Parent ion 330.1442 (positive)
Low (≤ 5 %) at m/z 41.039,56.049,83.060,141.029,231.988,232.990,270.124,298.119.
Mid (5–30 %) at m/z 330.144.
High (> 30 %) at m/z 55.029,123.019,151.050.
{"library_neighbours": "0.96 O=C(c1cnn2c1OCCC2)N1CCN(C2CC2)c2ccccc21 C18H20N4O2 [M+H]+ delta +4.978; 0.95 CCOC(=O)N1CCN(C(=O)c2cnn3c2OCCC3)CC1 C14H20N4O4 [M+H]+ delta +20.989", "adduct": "[M+H]+", "formula": "C17H19N3O4", "rdbe": "10", "smiles": "COC(=O)C(Cc1ccccc1)NC(=O)c1cnn2c1OCCC2", "instrument": "Orbitrap ID-X, MSn scans merged into one pseudo-MS2", "collision_energy": "merged NCE 15/20/40/60"}
